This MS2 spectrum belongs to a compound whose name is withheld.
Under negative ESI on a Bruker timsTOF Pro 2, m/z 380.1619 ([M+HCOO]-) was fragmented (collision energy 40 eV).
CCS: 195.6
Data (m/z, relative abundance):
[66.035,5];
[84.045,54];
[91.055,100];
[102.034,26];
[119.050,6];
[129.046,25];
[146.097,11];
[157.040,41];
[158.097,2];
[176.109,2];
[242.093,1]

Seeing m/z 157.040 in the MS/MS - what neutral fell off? C12H17NO3
Anyone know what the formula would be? C20H21N3O2
Total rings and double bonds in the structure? 12
Which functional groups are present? nitrile, urea, benzene ring, morpholine
Propose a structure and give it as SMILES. N#Cc1cccc(CNC(=O)N2CCOC(Cc3ccccc3)C2)c1
